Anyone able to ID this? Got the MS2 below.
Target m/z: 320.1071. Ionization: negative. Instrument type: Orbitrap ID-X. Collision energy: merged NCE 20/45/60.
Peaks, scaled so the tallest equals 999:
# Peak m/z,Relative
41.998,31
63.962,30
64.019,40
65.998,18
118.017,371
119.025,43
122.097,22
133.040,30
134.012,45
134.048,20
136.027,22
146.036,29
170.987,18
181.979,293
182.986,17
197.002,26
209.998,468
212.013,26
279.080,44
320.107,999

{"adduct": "[M-H]-", "formula": "C15H19N3O3S", "smiles": "o1nc(C)c2cc(S(=O)(=O)NCCC3=CCCCC3)cnc12"}
